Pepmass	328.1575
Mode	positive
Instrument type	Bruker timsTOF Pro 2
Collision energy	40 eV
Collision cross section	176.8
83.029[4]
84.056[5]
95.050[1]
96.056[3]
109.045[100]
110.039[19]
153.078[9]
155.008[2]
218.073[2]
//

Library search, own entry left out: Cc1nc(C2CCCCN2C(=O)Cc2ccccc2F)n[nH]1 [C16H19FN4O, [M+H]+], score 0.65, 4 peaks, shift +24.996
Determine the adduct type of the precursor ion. [M+H]+
Give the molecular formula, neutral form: C17H18FN5O
List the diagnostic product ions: 109.045 = fluorobenzyl
What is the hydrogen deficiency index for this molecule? 11
Canonical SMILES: O=C(NCCn1cccc1)Nc1ccnn1Cc1ccc(F)cc1
